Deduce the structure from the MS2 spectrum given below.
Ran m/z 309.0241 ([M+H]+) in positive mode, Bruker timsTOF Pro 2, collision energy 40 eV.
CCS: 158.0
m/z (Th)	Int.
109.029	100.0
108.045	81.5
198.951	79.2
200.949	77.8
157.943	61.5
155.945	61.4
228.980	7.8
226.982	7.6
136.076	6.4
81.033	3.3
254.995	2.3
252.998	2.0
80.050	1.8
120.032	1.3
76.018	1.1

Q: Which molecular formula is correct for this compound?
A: C13H13BrN2O2
Q: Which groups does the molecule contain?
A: amide; pyridine; furan; aryl bromide
Q: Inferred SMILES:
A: c1cc(C)c(C(=O)N(CC)c2ccc(Br)cn2)o1
